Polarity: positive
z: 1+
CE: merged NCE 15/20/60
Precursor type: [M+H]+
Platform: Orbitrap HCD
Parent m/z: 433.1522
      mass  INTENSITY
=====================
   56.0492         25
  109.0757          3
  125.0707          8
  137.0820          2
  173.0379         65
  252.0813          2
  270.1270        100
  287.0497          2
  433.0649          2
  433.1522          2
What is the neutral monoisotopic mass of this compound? 432.1443
Which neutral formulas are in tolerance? C18H23F3N4O3S (+1.5 ppm), C28H23ClF2 (-1.6 ppm), C22H21N6O2P (-3.3 ppm); 109 CHNOPSFCl formulas within 5 ppm
State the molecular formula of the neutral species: C18H23F3N4O3S
Double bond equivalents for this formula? 8
Compound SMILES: Cc1nn(C)c(C)c1S(=O)(=O)N1CCC(COc2cccc(C(F)(F)F)n2)CC1
